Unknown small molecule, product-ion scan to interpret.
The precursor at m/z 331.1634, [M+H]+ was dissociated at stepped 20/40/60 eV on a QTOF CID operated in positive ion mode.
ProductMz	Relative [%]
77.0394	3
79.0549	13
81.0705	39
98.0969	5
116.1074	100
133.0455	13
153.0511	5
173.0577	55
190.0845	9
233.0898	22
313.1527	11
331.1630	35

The [M+H]+ assignment implies a neutral mass of 331.1634 - 1.0073 = 330.1561 Da.
Note: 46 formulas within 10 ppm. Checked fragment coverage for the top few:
C16H21F3N2O2 +1.9 ppm, 100%
C14H18N8O2 +2.6 ppm, 100%
C16H24F2N2OS -4.9 ppm, 92%
C18H22N2O4 -5.6 ppm, 94%
C13H22N4O6 +6.6 ppm, 95%
Fragments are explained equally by C16H21F3N2O2 and C14H18N8O2; identified formula C16H21F3N2O2 (+1.9 ppm, RDBE 6).
Annotated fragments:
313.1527 C16H20F3N2O+, loss of water (H2O)
233.0898 C10H12F3N2O+, loss of C6H10O
190.0845 C9H11F3N+, loss of C7H11NO2
173.0577 C9H8F3+, loss of C7H14N2O2
153.0511 C9H7F2+, loss of C7H15FN2O2
116.1074 C6H14NO+, loss of C10H8F3NO
98.0969 C6H12N+, loss of C10H10F3NO2
81.0705 C6H9+, loss of C10H13F3N2O2
Substructure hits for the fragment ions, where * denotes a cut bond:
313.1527 *CC1CCC(NC(=O)NCc2ccc(C(F)(F)F)cc2C)C1
233.0898 *NC(=O)NCc1ccc(C(F)(F)F)cc1C
190.0845 *NCc1ccc(C(F)(F)F)cc1C
173.0577 *Cc1ccc(C(F)(F)F)cc1C
Correct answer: Cc1cc(C(F)(F)F)ccc1CNC(=O)NC1CCC(CO)C1 with formula C16H21F3N2O2
